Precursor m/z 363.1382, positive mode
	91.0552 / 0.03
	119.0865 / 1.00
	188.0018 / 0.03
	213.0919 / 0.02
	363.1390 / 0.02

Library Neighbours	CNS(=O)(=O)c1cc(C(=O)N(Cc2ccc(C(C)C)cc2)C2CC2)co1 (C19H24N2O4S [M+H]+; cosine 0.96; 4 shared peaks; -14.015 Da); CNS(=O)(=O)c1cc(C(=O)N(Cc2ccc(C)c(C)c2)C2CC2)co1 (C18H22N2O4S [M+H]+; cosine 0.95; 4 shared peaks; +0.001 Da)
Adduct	[M+H]+
Formula	C18H22N2O4S
Fragments	188.0018 C6H6NO4S+, 119.0865 C9H11+, 91.0552 C7H7+
Groups	amide; sulfonamide; benzene ring; furan
Smiles	CCc1ccc(CN(C(=O)c2coc(S(=O)(=O)NC)c2)C2CC2)cc1
Name	N-cyclopropyl-N-[(4-ethylphenyl)methyl]-5-(methylsulfamoyl)furan-3-carboxamide
Instrument	Bruker timsTOF Pro 2
Collision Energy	20 eV
Ccs	190.6
